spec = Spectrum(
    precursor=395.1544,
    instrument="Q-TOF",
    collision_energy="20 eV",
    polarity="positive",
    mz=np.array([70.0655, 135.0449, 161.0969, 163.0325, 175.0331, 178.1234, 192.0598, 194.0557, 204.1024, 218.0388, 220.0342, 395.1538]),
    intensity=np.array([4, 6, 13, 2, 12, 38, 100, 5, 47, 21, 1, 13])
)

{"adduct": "[M+H]+", "precursor_ion": "C21H23N4O2S+", "fragments": "204.1024 C12H14NO2+; 192.0598 C9H10N3S+; 178.1234 C11H16NO+", "diagnostic_ions": "70.0655 = pyrrolinium (proline/pyrrolidine immonium)", "formula": "C21H22N4O2S", "rdbe": "13", "smiles": "COc1ccc(C2CCCN2C(=O)NCc2nnc(-c3ccccc3)s2)cc1"}
